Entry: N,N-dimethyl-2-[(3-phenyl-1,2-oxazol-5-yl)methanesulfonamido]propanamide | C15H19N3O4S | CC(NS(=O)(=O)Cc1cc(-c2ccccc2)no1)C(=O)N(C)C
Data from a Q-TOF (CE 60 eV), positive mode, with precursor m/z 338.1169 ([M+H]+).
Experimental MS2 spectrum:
77.0389 -> 100 [C6H5+], 91.0545 -> 10, 95.0606 -> 6 [C5H7N2+], 96.0252 -> 10, 103.0547 -> 30, 104.0498 -> 45, 105.0338 -> 19, 123.0927 -> 18, 128.0628 -> 8, 130.0654 -> 23 [C9H8N+], 144.0811 -> 9, 146.0601 -> 11 [C9H8NO+], 158.0600 -> 6 [C10H8NO+], 174.0555 -> 6, 176.0320 -> 5, 204.0282 -> 11
Ion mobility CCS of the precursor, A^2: 175.3
